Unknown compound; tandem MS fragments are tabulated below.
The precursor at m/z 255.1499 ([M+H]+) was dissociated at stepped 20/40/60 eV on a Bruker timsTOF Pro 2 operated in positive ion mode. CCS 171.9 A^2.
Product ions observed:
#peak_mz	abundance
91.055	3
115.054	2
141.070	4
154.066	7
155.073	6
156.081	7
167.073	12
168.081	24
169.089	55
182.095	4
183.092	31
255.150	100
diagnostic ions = 91.055 = benzyl/tropylium
formula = C16H18N2O
groups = amide; benzene ring; pyridine
smiles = CC(C)C(=O)NCc1ccc(-c2cccnc2)cc1
